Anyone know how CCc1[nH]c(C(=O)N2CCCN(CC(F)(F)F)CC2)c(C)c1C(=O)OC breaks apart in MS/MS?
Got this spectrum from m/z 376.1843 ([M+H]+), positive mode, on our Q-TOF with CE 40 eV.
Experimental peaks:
[
126.053  2 C4H7F3N+
140.069  12 C5H9F3N+
155.080  9 C5H10F3N2+
162.056  4
183.111  100 C7H14F3N2+
194.082  41 C10H12NO3+
]
Collision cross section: 185.6
